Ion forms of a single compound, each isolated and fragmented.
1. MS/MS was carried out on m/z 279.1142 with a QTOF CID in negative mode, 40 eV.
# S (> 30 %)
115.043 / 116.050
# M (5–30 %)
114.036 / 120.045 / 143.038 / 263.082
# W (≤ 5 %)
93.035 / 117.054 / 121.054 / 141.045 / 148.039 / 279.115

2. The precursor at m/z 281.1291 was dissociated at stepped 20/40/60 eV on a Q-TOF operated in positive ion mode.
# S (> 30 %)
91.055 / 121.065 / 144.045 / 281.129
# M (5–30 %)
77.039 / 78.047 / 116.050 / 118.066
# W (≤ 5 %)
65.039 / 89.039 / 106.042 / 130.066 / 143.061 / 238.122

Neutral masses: 280.1215 from 279.1142 as [M-H]-, 280.1218 from 281.1291 as [M+H]+.
1. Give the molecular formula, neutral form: C17H16N2O2
2. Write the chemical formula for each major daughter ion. from the [M-H]- precursor, 143.038 C9H5NO-; 120.045 C7H6NO-; 116.050 C8H6N-; 115.043 C8H5N-; 114.036 C8H4N-
3. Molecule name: N-[(3-methoxyphenyl)methyl]-1H-indole-6-carboxamide
4. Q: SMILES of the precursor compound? COc1cccc(CNC(=O)c2ccc3cc[nH]c3c2)c1
